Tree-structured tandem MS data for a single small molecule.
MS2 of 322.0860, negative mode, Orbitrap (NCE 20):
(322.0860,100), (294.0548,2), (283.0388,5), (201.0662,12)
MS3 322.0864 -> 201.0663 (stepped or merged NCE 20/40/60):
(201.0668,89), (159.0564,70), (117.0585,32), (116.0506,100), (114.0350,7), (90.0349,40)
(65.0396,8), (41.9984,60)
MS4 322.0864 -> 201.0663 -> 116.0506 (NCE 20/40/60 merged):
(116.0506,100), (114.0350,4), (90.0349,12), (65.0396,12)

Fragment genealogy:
C14H16N3O4S- -(C3H7NO2S)-> C11H9N2O2- -(C3H3NO2)-> C8H6N-
Question: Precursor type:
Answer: [M-H]-
Question: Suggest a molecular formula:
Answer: C14H17N3O4S
Question: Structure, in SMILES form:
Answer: O=C1CC(c2ccc(NS(=O)(=O)N3CCC3)cc2)CC(=O)N1
